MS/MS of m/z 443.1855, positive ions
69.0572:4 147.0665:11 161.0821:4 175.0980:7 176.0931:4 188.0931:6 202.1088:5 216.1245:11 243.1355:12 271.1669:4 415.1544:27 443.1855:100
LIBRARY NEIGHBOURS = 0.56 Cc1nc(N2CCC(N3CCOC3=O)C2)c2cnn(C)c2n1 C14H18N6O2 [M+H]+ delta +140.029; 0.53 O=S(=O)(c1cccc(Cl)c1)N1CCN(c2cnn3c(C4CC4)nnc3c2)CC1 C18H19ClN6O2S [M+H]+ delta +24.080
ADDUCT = [M+H]+
FORMULA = C21H26N6O3S
SMILES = COc1ccccc1S(=O)(=O)N1CCCN(c2ccc3nnc(C4CCC4)n3n2)CC1
INSTRUMENT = Orbitrap ID-X
COLLISION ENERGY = merged NCE 20/60
